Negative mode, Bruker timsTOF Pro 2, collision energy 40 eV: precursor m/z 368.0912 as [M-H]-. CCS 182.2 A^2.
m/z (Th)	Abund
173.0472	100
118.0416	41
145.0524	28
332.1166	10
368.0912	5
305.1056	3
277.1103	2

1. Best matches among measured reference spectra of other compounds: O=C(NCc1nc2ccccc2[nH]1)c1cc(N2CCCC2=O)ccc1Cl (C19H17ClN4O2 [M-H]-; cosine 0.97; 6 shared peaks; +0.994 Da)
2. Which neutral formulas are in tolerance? C10H20ClN7O4S (-0.3 ppm), C18H16ClN5O2 (-2.1 ppm), C14H19F4N3S2 (+7.7 ppm), C13H21ClF5NOS (+8.7 ppm), C21H20FNS2 (-9.9 ppm); 122 CHNOPSFCl formulas within 10 ppm
3. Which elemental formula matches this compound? C18H16ClN5O2
4. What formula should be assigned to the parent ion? C18H15ClN5O2-
5. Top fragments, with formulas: 332.1166 C18H14N5O2-, 305.1056 C17H13N4O2-, 173.0472 C8H5N4O-, 145.0524 C7H5N4-, 118.0416 C6H4N3-
6. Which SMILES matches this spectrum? O=C(NCc1nc2cccnc2[nH]1)c1cc(N2CCCC2=O)ccc1Cl
